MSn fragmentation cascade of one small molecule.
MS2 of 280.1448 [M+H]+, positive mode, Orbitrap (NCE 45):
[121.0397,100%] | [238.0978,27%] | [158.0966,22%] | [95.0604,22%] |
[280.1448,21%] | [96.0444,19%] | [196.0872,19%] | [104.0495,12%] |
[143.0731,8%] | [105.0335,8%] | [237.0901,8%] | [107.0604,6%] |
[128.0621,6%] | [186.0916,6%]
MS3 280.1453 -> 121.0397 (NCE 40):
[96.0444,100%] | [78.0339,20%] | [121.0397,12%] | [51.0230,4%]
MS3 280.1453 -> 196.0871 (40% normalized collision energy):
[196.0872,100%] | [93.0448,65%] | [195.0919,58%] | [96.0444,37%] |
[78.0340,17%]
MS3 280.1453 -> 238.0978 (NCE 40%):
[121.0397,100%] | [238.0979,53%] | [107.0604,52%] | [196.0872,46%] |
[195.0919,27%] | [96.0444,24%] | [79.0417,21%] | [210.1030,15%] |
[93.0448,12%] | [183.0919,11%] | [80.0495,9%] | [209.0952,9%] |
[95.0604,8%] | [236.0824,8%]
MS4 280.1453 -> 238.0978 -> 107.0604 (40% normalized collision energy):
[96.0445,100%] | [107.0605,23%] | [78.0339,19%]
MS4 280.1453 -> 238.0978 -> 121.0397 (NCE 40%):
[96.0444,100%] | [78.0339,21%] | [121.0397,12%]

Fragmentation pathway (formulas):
C17H18N3O+ -(C11H13N)-> C6H5N2O+
C17H18N3O+ -(C3H6)-> C14H12N3O+ -(C8H5NO)-> C6H7N2+
C17H18N3O+ -(C3H6)-> C14H12N3O+ -(C8H7N)-> C6H5N2O+
What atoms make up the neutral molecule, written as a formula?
C17H17N3O
SMILES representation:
CCCc1c(-c2ccccc2)[nH]n(-c2ccccn2)c1=O
